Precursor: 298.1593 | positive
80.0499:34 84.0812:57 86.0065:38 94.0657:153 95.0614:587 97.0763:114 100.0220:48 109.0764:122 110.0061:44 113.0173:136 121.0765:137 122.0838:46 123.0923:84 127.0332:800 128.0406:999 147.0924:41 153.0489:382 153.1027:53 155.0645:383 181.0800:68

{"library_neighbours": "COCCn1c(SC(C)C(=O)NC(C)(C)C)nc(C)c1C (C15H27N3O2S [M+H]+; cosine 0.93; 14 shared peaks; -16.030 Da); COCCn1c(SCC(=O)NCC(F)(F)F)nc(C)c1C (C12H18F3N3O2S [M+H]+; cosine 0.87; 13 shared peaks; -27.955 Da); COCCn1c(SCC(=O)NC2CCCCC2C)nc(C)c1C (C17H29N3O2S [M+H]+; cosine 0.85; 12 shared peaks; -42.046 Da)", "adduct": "[M+H]+", "neutral_mass": "297.1511", "formula": "C14H23N3O2S", "fragments": "128.0406 C5H8N2S+; 127.0332 C5H7N2S+; 95.0614 C5H7N2+", "smiles": "COCCn1c(SC(C)C(=O)NC2CC2)nc(C)c1C", "instrument": "Bruker timsTOF Pro 2", "collision_energy": "60 eV", "ccs": "171.1"}
